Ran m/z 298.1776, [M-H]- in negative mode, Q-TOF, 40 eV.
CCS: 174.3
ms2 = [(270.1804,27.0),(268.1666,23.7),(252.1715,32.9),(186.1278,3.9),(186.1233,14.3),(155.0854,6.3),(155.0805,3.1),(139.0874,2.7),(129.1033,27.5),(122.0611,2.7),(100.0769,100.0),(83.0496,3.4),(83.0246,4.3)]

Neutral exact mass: 299.1845. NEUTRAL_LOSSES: CO (carbon monoxide) to 270.1804, CH2O (formaldehyde) to 268.1666. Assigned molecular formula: C14H25N3O4. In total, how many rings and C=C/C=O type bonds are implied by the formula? 4. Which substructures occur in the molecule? amide, lactam, alcohol. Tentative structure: CNC(=O)C(C)(C)CNC(=O)CN1CCCCC(O)C1=O.
